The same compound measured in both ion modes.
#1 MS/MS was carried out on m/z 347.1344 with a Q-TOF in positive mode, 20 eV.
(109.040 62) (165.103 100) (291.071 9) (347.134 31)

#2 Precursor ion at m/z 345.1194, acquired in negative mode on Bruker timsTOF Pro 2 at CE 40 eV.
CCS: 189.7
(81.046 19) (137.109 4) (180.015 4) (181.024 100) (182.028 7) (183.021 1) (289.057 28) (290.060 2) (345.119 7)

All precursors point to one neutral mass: 346.1271 from 347.1344 as [M+H]+; 346.1267 from 345.1194 as [M-H]-.
Q: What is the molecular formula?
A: C17H19FN4OS
Q: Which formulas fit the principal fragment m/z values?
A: from the [M+H]+ precursor, 291.071 C13H12FN4OS+; 165.103 C9H13N2O+; 109.040 C5H5N2O+
Q: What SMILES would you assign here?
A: Cc1c(F)ccc2sc(NC(=O)c3cnn(C(C)(C)C)c3C)nc12
Q: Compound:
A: 1-tert-butyl-N-(5-fluoro-4-methyl-1,3-benzothiazol-2-yl)-5-methyl-1H-pyrazole-4-carboxamide
